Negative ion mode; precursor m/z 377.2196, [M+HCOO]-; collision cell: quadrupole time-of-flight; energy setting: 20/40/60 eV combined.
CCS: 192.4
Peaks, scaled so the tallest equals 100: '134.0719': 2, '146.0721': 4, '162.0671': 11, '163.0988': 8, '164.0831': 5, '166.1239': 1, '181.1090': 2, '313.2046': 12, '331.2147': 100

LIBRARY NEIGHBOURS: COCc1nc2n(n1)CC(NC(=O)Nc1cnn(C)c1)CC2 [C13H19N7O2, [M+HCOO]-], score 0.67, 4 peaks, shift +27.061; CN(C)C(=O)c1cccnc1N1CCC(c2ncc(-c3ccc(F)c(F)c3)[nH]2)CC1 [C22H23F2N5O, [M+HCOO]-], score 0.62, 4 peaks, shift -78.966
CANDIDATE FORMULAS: C18H28N4O2 (+0.5 ppm), C11H28N10S (-1.5 ppm), C15H29FN4O3 (-2.9 ppm), C13H28F4N4O (+4.4 ppm), C11H25FN10O (+5.2 ppm); 14 CHNOPSFCl formulas within 10 ppm
FORMULA: C18H28N4O2
FRAGMENTS: 331.2147 C18H27N4O2-; 313.2046 C18H25N4O-; 162.0671 C8H8N3O-
RDBE: 7
SMILES: CC1(C)CCC(=CC(=O)NCC2CC(c3nnc[nH]3)CC2O)CC1
